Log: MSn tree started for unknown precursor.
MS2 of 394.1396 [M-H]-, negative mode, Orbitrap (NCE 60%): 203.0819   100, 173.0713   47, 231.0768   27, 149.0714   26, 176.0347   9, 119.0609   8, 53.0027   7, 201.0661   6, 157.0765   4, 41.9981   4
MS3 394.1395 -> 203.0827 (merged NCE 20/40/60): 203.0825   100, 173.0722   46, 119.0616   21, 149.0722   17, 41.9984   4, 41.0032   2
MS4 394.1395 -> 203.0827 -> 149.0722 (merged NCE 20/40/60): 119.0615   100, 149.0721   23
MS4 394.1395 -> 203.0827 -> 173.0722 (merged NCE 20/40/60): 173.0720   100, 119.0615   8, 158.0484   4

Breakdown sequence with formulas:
C21H20N3O5- -(C10H9NO3)-> C11H11N2O2- -(C3H2O)-> C8H9N2O-
C21H20N3O5- -(C10H9NO3)-> C11H11N2O2- -(CH2O)-> C10H9N2O-
{"formula": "C21H21N3O5", "smiles": "O=C(Nc1cnc2c(c1)COCC2)C1CC(=O)N(c2ccc3c(c2)OCCO3)C1"}
